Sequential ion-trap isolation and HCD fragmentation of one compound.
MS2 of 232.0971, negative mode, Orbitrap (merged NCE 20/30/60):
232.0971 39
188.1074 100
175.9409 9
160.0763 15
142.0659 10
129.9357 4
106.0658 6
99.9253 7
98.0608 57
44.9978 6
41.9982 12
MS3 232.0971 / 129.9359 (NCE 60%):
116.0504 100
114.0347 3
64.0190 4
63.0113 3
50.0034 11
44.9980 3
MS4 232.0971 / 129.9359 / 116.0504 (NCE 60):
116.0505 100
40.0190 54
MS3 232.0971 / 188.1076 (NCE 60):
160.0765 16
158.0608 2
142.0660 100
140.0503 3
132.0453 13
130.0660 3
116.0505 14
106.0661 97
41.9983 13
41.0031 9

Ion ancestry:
C13H14NO3-, minus CO2 gives C12H14NO-
Q: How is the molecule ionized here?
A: [M-H]-
Q: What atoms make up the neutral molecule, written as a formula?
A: C13H15NO3
Q: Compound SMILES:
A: Cc1ccc(C(=O)O)cc1NC(=O)C1CCC1
